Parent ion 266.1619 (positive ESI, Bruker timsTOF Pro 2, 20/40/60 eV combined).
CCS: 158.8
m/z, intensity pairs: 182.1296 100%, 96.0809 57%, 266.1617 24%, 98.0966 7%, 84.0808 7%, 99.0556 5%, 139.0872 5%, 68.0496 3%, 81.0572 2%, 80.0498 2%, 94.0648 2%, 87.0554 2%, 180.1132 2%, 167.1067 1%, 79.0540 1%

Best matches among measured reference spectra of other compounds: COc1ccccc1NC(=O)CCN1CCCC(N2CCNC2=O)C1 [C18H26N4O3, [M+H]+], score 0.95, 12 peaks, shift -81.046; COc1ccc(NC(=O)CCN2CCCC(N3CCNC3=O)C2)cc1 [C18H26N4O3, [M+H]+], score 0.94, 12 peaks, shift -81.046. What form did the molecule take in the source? [M+H]+. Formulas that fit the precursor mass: C12H19N5O2 (+2.8 ppm), C11H24ClN3O2 (-4.1 ppm), C12H27NOS2 (+4.6 ppm); 8 CHNOPSFCl formulas within 10 ppm. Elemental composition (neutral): C12H19N5O2. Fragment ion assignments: 182.1296 C9H16N3O+, 139.0872 C7H11N2O+, 99.0556 C4H7N2O+, 98.0966 C6H12N+, 96.0809 C6H10N+, 84.0808 C5H10N+. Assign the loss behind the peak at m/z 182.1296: C3H4N2O. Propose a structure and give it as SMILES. Cc1noc(CN2CCCC(N3CCNC3=O)C2)n1.
